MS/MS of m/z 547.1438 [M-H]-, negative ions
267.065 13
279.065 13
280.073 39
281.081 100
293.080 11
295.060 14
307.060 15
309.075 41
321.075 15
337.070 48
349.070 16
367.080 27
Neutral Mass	548.1530
Formula	C26H28O13
Class	Flavonoid glycosides
Np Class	Shikimates and Phenylpropanoids; Flavonoids
Smiles	O=c1cc(-c2ccccc2)oc2c(C3OCC(O)C(O)C3O)c(O)c(C3OC(CO)C(O)C(O)C3O)c(O)c12
Name	Chrysin 6-C-glucoside 8-C-arabinoside
Instrument	Orbitrap ID-X
Collision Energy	60% (normalized)
